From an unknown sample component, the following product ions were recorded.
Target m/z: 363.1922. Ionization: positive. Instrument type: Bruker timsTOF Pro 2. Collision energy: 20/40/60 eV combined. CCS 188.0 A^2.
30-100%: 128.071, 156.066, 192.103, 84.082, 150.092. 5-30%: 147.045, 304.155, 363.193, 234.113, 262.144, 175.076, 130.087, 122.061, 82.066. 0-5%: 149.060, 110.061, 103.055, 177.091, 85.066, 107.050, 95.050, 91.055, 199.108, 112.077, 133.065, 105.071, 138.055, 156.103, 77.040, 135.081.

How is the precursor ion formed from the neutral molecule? [M+H]+
Predicted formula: C19H26N2O5
Please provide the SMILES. CCOc1ccccc1C(CC(=O)N1CCC(C)(C(=O)O)C1)NC(C)=O
